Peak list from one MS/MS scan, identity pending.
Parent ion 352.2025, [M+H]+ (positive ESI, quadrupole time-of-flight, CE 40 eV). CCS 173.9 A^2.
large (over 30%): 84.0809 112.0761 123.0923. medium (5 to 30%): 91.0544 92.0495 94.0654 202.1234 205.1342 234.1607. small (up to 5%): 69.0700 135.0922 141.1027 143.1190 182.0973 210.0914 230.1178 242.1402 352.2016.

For [M+H]+ the neutral molecule weighs 352.2025 - 1.0073 = 351.1952.
The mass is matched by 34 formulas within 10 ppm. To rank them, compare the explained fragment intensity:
C21H25N3O2 +1.6 ppm, 100%
C11H23F2N9O2 +2.7 ppm, 100%
C14H22FN9O +5.9 ppm, 99%
Tied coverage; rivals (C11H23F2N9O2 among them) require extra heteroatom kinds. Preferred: C21H25N3O2, +1.6 ppm, RDBE 11.
Annotated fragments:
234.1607 C13H20N3O+, loss of C8H6O
202.1234 C13H16NO+, loss of C8H10N2O
123.0923 C7H11N2+, loss of C14H15NO2
112.0761 C6H10NO+, loss of C15H16N2O
94.0654 C6H8N+, loss of C15H18N2O2
91.0544 C7H7+, loss of C14H19N3O2; benzyl/tropylium
84.0809 C5H10N+, loss of C16H16N2O2; tetrahydropyridinium (piperidine type)
Explained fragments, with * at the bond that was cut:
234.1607 *N1CCCC(C(=O)N(C)Cc2cccnc2)C1
202.1234 *C1CCCN(C(=O)Cc2ccccc2)C1
123.0923 *N(C)Cc1cccnc1
94.0654 *Cc1cccnc1
With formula C21H25N3O2, the structure that explains the spectrum is CN(Cc1cccnc1)C(=O)C1CCCN(C(=O)Cc2ccccc2)C1.
